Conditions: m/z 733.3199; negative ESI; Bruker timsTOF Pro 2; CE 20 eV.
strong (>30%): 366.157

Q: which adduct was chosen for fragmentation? [2M-H]-
Proposed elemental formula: C19H21N5O3
